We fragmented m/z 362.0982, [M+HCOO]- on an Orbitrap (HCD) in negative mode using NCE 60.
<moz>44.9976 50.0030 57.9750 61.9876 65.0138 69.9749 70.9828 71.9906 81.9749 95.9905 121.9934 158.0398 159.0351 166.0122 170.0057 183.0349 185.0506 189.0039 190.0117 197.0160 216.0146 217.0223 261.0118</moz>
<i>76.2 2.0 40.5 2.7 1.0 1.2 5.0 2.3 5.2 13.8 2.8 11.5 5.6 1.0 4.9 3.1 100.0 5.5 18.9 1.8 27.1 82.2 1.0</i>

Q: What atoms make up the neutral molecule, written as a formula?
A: C16H16FN3OS
Q: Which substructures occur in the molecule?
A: amide; benzene ring; imidazole; thiazole; aryl fluoride
Q: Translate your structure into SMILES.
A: CC(C)(C)NC(=O)c1csc2nc(-c3ccc(F)cc3)cn12
